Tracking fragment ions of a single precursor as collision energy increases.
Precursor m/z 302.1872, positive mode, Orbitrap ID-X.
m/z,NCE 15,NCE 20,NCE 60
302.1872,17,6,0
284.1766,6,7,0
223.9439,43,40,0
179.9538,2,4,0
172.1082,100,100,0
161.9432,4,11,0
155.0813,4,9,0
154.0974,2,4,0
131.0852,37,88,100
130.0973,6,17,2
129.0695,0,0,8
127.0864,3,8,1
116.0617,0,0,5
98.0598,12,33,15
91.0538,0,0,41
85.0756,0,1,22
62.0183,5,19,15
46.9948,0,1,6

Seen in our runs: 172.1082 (C7H14N3O2+) tops the low-energy scan, 131.0852 (C10H11+) tops the high-energy scan.
- Precursor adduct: [M+H]+
- Fragment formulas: 172.1082 C7H14N3O2+; 131.0852 C10H11+; 130.0973 C5H12N3O+; 98.0598 C5H8NO+; 91.0538 C7H7+; 85.0756 C4H9N2+
- Top-ranked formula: C17H23N3O2
- SMILES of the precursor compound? O=C1CCN(CC(=O)NC2CCCc3ccccc32)CCN1
